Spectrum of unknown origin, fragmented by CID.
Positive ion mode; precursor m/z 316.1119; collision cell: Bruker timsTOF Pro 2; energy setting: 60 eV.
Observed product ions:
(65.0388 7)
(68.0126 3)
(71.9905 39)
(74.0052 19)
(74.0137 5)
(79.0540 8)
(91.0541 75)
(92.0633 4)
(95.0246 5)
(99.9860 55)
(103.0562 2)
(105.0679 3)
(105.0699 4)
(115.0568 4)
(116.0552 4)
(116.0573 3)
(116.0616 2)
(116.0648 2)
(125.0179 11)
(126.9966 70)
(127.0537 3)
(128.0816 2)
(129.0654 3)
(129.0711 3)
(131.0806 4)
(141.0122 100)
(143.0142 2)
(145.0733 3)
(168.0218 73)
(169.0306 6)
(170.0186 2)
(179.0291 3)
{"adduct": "[M+H]+", "formula": "C16H17N3O2S", "smiles": "Cc1nsc2ncn(CC(O)CCc3ccccc3)c(=O)c12"}
